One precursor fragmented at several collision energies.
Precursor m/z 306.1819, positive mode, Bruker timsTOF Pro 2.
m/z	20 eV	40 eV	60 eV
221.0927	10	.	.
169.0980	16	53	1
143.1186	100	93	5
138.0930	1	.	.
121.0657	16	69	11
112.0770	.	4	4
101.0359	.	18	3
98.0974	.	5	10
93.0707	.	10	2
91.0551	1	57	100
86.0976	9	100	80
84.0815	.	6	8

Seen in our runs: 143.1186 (C7H15N2O+) tops the low-energy scan, 91.0551 (C7H7+) tops the high-energy scan.
Q: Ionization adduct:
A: [M+H]+
Q: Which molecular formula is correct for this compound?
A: C16H23N3O3
Q: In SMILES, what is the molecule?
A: COc1ccccc1CNC(=O)NCC(=O)N1CCCCC1
